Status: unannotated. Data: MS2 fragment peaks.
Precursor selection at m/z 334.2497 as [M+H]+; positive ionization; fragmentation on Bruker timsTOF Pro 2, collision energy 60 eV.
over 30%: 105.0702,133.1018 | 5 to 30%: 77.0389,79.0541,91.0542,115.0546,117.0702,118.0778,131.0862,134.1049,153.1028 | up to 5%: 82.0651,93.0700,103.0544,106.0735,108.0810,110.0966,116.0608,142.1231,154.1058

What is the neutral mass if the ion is [M+H]+? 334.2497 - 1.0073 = 333.2424 Da.
Only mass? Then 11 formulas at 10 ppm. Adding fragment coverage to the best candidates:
C19H31N3O2 +2.4 ppm, 98%
C12H28FN9O +7.0 ppm, 22%
C24H31N -9.7 ppm, 82%
The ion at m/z 153.1028 discriminates the candidates: C19H31N3O2 gives C8H13N2O+, while C24H31N offers no subformula.
Highest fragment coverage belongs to C19H31N3O2, which deviates by +2.4 ppm and has RDBE 6.
Assign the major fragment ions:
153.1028 C8H13N2O+, loss of C11H19NO
133.1018 C10H13+, loss of C9H19N3O2
117.0702 C9H9+, loss of C10H23N3O2
105.0702 C8H9+, loss of C11H23N3O2
91.0542 C7H7+, loss of C12H25N3O2; benzyl/tropylium
All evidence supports C19H31N3O2 with the connectivity COCCN1CCC(CNC(=O)NCc2c(C)cc(C)cc2C)C1.
